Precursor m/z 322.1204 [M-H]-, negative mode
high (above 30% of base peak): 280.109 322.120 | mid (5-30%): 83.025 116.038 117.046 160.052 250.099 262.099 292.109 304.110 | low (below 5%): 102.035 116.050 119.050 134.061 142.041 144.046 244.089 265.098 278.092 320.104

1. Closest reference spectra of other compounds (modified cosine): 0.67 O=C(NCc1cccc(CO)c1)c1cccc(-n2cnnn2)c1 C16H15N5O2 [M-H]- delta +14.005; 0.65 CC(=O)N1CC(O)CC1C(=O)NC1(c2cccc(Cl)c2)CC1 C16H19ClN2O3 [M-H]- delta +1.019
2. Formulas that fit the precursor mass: C18H17N3O3 (+2.1 ppm), C16H19F2N3S (+2.8 ppm), C15H21ClF3NO (+4.0 ppm), C10H21F4N3O2S (-4.3 ppm); 43 CHNOPSFCl formulas within 10 ppm
3. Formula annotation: C18H17N3O3
4. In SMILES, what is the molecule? Cc1nc(-c2cccc(C(=O)NCc3ccccc3CO)c2)no1
5. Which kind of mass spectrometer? Bruker timsTOF Pro 2
6. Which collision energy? stepped 20/40/60 eV
7. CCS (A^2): 184.4
